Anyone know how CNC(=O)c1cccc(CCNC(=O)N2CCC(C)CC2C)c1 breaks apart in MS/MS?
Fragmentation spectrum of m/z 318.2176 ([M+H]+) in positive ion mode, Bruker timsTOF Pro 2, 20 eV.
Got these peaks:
97.1018 2 C7H13+
112.1129 6 C7H14N+
114.1286 100 C7H16N+
140.1079 88 C8H14NO+
179.1184 2 C10H15N2O+
205.0970 5 C11H13N2O2+
318.2178 29 C18H28N3O2+
CCS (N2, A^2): 170.1
